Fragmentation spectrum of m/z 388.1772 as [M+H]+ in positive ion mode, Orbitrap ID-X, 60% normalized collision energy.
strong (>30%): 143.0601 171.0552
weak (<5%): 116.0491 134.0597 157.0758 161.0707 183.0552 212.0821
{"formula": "C22H21N5O2", "groups": "amide, nitrile, benzene ring, pyridine, piperidine, pyrazole", "smiles": "N#Cc1ccnc(OCC2CCCN(C(=O)c3cccc(-n4cccn4)c3)C2)c1"}
